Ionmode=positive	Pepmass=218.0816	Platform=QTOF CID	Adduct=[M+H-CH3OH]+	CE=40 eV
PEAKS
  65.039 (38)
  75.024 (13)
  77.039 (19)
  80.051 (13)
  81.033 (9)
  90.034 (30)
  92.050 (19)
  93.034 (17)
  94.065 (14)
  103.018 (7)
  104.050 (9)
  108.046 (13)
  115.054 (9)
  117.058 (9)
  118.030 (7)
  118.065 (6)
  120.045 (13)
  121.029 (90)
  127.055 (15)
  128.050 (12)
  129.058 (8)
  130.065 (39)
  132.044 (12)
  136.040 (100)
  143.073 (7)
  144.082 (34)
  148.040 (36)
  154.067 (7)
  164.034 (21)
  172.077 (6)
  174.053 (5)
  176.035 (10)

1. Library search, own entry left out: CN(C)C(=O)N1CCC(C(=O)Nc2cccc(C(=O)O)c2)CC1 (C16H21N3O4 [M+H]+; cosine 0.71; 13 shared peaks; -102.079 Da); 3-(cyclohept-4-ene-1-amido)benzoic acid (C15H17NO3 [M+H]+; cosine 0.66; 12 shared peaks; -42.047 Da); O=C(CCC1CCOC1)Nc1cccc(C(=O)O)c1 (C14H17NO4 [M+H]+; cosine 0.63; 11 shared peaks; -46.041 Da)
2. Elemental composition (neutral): C13H15NO4
3. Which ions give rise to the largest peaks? 148.040 C8H6NO2+, 136.040 C7H6NO2+, 130.065 C9H8N+, 121.029 C7H5O2+, 65.039 C5H5+
4. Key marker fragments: 77.039 = phenyl
5. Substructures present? carboxylic acid; amide; methoxy; benzene ring
6. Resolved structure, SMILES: COC(C(=O)Nc1cccc(C(=O)O)c1)C1CC1
